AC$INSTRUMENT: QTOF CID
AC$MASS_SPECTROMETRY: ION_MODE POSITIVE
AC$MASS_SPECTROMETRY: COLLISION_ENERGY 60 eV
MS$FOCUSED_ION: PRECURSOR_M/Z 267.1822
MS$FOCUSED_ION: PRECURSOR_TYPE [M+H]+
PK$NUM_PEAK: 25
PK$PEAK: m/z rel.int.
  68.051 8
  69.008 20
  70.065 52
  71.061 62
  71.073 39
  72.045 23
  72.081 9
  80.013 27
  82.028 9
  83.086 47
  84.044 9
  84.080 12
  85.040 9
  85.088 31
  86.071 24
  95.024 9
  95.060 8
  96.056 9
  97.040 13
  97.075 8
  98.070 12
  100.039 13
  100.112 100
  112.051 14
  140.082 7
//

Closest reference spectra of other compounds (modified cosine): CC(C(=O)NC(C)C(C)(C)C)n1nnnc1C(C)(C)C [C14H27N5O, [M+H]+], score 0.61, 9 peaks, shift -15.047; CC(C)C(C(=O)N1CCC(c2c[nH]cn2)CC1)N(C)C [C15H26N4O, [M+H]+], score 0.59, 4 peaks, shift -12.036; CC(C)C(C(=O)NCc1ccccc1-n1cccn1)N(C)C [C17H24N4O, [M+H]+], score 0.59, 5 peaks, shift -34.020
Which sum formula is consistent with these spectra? C13H22N4O2
Tentative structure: CC(C)C1(NC(=O)CCc2nc(N(C)C)no2)CC1
Which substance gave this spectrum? 3-[3-(dimethylamino)-1,2,4-oxadiazol-5-yl]-N-[1-(propan-2-yl)cyclopropyl]propanamide
